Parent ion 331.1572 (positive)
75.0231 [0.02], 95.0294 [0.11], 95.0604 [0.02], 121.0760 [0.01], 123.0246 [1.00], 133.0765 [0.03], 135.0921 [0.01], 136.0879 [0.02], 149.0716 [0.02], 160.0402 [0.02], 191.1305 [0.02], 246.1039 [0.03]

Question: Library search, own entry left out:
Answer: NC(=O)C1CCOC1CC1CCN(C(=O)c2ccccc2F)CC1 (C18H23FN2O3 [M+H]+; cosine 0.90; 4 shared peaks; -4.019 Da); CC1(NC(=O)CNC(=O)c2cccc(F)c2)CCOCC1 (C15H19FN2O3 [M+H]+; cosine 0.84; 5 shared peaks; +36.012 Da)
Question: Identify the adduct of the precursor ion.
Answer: [M+H]+
Question: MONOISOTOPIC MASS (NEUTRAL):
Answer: 330.1492
Question: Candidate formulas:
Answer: C16H26O5S (-0.5 ppm), C17H19FN4O2 (+2.2 ppm), C10H16F2N10O (+6.9 ppm); 50 CHNOPSFCl formulas within 10 ppm
Question: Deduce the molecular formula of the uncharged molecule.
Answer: C17H19FN4O2
Question: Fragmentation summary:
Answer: 133.0765 C8H9N2+, 123.0246 C7H4FO+, 95.0294 C6H4F+
Question: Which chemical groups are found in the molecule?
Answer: amide, benzene ring, pyrrolidine, pyrazole, aryl fluoride
Question: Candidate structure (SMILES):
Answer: CNC(=O)C1CN(C(=O)c2ccccc2F)CC1c1cnn(C)c1
Question: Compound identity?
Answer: (3R,4S)-1-(2-fluorobenzoyl)-N-methyl-4-(1-methyl-1H-pyrazol-4-yl)pyrrolidine-3-carboxamide
Question: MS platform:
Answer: Bruker timsTOF Pro 2
Question: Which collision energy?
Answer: 40 eV
Question: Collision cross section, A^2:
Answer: 176.4
